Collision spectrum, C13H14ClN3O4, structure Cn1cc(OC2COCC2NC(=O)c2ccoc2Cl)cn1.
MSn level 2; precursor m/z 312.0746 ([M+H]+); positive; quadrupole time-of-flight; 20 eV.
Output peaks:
big peaks, over 30%: 128.975,167.083,312.076
mid-size peaks, 5 to 30%: 111.056,112.077,139.087,146.001,149.072,268.050,294.065
small peaks, up to 5%: 99.055,123.056,125.071,184.017,198.032,276.054
